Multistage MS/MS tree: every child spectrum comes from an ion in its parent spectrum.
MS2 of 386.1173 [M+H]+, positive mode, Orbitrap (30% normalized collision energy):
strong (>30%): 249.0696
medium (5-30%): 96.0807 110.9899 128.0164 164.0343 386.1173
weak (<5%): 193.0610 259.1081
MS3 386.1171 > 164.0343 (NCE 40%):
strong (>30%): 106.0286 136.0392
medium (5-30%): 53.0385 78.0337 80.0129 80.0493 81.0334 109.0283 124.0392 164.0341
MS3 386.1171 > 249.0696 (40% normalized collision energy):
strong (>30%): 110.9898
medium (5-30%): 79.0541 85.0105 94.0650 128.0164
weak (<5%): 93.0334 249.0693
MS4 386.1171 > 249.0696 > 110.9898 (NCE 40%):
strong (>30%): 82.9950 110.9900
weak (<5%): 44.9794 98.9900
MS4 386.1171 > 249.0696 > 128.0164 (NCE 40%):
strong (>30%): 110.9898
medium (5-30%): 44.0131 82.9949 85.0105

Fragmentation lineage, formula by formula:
C19H20N3O4S+ -(C11H14N2OS)-> C8H6NO3+
C19H20N3O4S+ -(C7H7NO2)-> C12H13N2O2S+ -(C7H10N2O)-> C5H3OS+
C19H20N3O4S+ -(C7H7NO2)-> C12H13N2O2S+ -(C7H7NO)-> C5H6NOS+
Formula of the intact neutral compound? C19H19N3O4S
Any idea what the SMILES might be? O=C(NC1CC2CC1N(C(=O)Nc1ccc3c(c1)OCO3)C2)c1cccs1
